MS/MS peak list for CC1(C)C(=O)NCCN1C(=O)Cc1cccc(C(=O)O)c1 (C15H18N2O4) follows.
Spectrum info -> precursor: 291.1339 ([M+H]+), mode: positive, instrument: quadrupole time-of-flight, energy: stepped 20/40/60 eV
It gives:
(77.0387 8); (89.0392 6); (112.0769 12); (129.1033 16); (135.0449 75); (160.0767 14); (188.0709 43); (206.0817 100); (263.1389 83); (273.1233 31); (291.1352 19)
